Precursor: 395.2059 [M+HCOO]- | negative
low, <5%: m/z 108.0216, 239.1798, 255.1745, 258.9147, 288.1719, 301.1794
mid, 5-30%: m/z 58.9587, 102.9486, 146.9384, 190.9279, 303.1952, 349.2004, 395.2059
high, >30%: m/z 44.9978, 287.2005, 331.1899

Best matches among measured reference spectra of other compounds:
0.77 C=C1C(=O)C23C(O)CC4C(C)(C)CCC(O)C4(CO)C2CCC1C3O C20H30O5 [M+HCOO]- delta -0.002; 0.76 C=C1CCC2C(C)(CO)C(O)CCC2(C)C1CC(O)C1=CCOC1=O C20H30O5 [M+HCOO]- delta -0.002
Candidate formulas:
C13H27FN6O4 (-0.2 ppm), C14H31N4O4P (-1.7 ppm), C18H32F2O2S (-4.0 ppm), C20H30O5 (-4.6 ppm), C16H26F4N4 (-4.7 ppm); 13 CHNOPSFCl formulas within 5 ppm
Neutral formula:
C20H30O5
Losses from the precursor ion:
CH2O2 (formic acid from the adduct) to 349.2004
How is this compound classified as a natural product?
Terpenoids; Diterpenoids; Labdane diterpenoids
Compound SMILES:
C=C1CCC2C(C)(CO)C(O)CCC2(C)C1CC=C1C(=O)OCC1O
Best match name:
Andrographolide
Family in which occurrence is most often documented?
Acanthaceae
Instrument:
Orbitrap ID-X, MSn scans merged into one pseudo-MS2
Energy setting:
NCE 15/20/40/60 merged
